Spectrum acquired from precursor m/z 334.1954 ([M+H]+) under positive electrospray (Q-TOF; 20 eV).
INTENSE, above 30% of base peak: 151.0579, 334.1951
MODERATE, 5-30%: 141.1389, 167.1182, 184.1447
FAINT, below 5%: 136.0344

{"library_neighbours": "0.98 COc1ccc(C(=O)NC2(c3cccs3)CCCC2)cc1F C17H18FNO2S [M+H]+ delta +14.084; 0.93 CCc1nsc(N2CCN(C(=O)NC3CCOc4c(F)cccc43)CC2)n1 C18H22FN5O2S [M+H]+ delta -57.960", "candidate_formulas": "C18H27N3OS (+1.9 ppm), C20H28ClNO (+6.5 ppm), C20H25F2NO (-6.9 ppm); 27 CHNOPSFCl formulas within 10 ppm", "formula": "C18H27N3OS", "smiles": "c1(C(C)NC(=O)N2CCC3CCN(C)CC32)ccc(SC)cc1"}
